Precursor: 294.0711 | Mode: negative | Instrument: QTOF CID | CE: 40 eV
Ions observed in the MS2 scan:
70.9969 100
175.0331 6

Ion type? [M-H]-
Mass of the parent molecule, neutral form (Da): 295.0779
Candidate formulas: C10H18ClF4NS (-0.3 ppm), C10H12F3N3O4 (+1.3 ppm), C16H13N3OS (+1.5 ppm), C15H18ClNOS (-4.7 ppm), C13H11F2N3O3 (+5.2 ppm); 43 CHNOPSFCl formulas within 10 ppm
Top-ranked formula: C16H13N3OS
Fragmentation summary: 175.0331 C9H7N2S-
SMILES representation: c1(C(=O)Nc2ccccc2)sc(-c2ccncc2)nc1C
